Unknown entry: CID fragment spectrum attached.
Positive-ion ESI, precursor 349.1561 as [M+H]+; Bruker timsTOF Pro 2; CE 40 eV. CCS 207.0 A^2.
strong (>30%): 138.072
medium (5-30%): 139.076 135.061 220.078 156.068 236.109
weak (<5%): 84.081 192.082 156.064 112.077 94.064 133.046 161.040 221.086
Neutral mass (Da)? 348.1485. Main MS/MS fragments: 236.109 C13H15FNO2+, 220.078 C12H11FNO2+, 192.082 C11H11FNO+, 138.072 C8H9FN+, 135.061 C9H8F+, 84.081 C5H10N+. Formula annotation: C18H21FN2O4. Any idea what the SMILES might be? CN1C(=O)CC(C(=O)N2CCC(C(=O)O)CC2)C1c1ccc(F)cc1.
